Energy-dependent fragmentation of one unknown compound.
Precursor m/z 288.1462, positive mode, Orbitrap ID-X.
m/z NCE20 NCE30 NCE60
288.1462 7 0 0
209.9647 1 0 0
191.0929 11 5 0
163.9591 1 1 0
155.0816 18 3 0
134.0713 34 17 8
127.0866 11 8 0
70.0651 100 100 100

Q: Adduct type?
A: [M+H]+
Q: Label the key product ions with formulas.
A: 191.0929 C9H11N4O+; 155.0816 C7H11N2O2+; 134.0713 C7H8N3+; 127.0866 C6H11N2O+; 70.0651 C4H8N+
Q: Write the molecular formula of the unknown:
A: C14H17N5O2
Q: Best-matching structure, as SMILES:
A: O=C(CNC(=O)C1CCCN1)Nc1ccc2cn[nH]c2c1
